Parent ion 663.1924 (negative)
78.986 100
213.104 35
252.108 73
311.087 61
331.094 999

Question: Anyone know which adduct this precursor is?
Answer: [2M-H]-
Question: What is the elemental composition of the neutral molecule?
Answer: C14H18F2N2O3S
Question: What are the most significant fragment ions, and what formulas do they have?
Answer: 213.104 C13H13N2O-, 78.986 CH3O2S-
Question: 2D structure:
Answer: Cc1ccc(C(=O)NCC2CC(F)(F)C2)cc1NS(C)(=O)=O
Question: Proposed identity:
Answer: N-[(3,3-difluorocyclobutyl)methyl]-3-methanesulfonamido-4-methylbenzamide
Question: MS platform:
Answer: Bruker timsTOF Pro 2
Question: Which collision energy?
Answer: 60 eV
Question: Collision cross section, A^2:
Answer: 244.2
